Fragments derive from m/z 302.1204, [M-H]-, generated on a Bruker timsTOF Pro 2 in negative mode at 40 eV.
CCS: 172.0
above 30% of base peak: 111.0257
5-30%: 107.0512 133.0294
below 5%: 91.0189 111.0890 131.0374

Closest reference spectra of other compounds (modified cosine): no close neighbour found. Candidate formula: C17H18FNO3. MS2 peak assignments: 133.0294 C8H5O2-, 131.0374 C8H5NO-, 111.0257 C6H4FO-. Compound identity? N-[2-(2-fluorophenoxy)propyl]-2-(2-hydroxyphenyl)acetamide. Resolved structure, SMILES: c1(F)ccccc1OC(C)CNC(=O)Cc1ccccc1O.
